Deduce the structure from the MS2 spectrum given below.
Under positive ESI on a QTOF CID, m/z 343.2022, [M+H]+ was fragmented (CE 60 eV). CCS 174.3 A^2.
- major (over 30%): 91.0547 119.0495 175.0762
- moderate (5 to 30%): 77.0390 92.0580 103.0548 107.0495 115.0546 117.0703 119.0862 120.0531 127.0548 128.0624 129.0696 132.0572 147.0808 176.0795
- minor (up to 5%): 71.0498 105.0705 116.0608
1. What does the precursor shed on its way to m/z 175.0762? C9H16N2O
2. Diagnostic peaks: 91.0547 = benzyl/tropylium; 77.0390 = phenyl
3. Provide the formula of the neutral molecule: C20H26N2O3
4. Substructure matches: amide; benzene ring
5. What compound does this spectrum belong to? 1-cyclopropanecarbonyl-4-[3-(oxolan-3-yl)benzoyl]-1,4-diazepane
6. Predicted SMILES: O=C(c1cccc(C2CCOC2)c1)N1CCCN(C(=O)C2CC2)CC1
